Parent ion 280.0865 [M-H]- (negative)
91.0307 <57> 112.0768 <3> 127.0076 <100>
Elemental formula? C13H16ClN3O2. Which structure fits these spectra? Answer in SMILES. CCC(=O)N1CCC(C(=O)Nc2cc(Cl)ccn2)C1. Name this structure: N-(4-chloropyridin-2-yl)-1-propanoylpyrrolidine-3-carboxamide. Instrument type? Bruker timsTOF Pro 2. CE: 60 eV. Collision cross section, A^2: 169.6.
